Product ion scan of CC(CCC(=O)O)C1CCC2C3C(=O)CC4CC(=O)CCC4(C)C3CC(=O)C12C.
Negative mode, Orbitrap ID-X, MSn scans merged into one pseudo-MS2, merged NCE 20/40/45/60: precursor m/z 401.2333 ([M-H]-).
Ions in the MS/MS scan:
<peaks>
'215.1433','0.10' C15H19O-
'249.1489','0.18' C15H21O3-
'291.1598','0.07' C17H23O4-
'331.1899','0.22' C20H27O4-
'401.2315','1.00' C24H33O5-
</peaks>
